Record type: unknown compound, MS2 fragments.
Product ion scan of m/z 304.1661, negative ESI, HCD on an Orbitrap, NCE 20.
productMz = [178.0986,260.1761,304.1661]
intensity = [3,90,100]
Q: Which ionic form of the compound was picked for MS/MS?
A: [M-H]-
Q: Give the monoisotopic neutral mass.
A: 305.1739
Q: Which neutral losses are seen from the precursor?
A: CO2 (carbon dioxide) to 260.1761
Q: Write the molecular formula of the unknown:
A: C16H23N3O3
Q: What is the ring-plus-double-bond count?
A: 7
Q: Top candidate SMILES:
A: CCn1cc(C(=O)N2CCCCC2CC(=O)O)c(C2CC2)n1
